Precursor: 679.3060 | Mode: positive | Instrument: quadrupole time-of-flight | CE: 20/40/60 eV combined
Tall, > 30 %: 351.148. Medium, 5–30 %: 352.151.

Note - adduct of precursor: [2M+Na]+
Proposed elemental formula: C19H21FN2O2
Peak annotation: 351.148 C19H21FN2NaO2+
